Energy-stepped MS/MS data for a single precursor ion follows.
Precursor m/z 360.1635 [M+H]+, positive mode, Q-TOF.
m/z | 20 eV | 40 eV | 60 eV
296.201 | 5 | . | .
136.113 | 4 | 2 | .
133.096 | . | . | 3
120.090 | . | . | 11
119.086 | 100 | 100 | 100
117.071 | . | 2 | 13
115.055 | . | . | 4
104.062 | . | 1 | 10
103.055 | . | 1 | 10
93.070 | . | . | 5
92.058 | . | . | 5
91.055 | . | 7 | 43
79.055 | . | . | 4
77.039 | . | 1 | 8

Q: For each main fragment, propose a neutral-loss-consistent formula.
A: 119.086 C9H11+; 117.071 C9H9+; 104.062 C8H8+; 103.055 C8H7+; 91.055 C7H7+
Q: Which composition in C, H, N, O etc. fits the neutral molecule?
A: C20H25NO3S
Q: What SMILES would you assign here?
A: Cc1ccc(C)c(CS(=O)(=O)CC(=O)Nc2cccc(C(C)C)c2)c1
